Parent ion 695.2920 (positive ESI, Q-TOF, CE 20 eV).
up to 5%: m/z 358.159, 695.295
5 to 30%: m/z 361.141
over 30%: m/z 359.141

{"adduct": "[2M+Na]+", "formula": "C17H24N2O3S", "precursor_ion": "C34H48N4NaO6S2+"}
